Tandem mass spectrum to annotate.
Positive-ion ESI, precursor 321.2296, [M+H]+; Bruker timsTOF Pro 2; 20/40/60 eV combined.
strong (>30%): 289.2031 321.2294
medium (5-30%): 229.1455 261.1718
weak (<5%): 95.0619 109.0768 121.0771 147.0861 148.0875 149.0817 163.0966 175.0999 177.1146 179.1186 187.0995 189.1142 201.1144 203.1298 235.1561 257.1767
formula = C17H28N4O2
smiles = COC1CCCN(c2ncnc(N3CCCC(OC)C3)c2C)C1
name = 4,6-bis(3-methoxypiperidin-1-yl)-5-methylpyrimidine
